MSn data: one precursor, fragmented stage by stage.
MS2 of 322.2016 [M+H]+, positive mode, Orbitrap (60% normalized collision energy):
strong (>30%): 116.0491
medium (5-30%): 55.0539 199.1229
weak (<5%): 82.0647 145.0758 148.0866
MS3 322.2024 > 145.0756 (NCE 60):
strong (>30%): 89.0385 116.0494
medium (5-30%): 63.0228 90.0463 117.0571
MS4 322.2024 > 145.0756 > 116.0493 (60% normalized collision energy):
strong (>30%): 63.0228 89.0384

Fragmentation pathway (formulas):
C19H24N5+ -(C10H15N3)-> C9H9N2+ -(CH3N)-> C8H6N+
Formula	C19H23N5
Smiles	Cc1cnc(N(C)C2CCCN(Cc3cccc(C#N)c3)C2)nc1
